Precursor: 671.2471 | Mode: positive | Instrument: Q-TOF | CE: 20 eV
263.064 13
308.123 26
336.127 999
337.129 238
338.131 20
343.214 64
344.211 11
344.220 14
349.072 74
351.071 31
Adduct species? [2M+H]+
Neutral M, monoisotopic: 335.1194
Formula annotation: C15H15F2N5O2
Q: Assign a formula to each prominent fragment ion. 336.127 C15H16F2N5O2+
